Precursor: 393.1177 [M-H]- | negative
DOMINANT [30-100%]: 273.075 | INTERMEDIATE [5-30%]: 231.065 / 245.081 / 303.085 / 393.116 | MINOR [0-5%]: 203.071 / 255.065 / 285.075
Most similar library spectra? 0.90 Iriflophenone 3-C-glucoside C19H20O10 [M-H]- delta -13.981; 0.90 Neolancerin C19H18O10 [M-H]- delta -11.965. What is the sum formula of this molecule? C19H22O9. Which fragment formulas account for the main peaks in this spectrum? 303.085 C16H15O6-; 273.075 C15H13O5-; 245.081 C14H13O4-; 231.065 C13H11O4-. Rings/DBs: 9. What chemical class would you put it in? Organooxygen compounds / Carbohydrates and carbohydrate conjugates. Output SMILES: c1(CC(C)=O)cc(=O)c2c(C)cc(O)c(C3OC(CO)C(O)C(O)C3O)c2o1. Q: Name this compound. Aloeresin B. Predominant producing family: Asphodelaceae. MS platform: Orbitrap ID-X. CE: 30% (normalized).
